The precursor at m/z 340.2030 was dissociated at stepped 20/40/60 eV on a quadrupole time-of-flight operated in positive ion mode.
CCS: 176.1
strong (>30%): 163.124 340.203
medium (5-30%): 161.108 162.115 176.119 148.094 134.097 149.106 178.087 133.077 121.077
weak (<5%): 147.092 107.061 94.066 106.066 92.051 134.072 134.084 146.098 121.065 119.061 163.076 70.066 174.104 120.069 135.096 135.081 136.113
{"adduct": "[M+H]+", "formula": "C20H25N3O2", "groups": "methoxy, secondary amine, benzene ring, pyridine, pyrrolidine", "smiles": "c1c(OC)ccc2c1OCCC2NCc1ccc(N2CCCC2)nc1"}
